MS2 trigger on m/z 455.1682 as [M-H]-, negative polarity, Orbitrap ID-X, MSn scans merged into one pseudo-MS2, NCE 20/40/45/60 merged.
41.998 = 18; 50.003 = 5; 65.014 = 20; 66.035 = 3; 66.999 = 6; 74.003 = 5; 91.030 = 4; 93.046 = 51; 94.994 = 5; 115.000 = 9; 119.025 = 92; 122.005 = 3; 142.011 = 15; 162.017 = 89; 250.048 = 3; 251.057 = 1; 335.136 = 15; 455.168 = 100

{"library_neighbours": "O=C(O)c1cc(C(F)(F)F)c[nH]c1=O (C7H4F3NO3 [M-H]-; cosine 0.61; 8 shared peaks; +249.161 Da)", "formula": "C24H23F3N4O2", "groups": "urea, benzene ring, pyridine, piperidine, trifluoromethyl", "smiles": "O=C(Nc1cccnc1)N1CCC(Cc2cccc(Oc3ccc(C(F)(F)F)cn3)c2)CC1"}
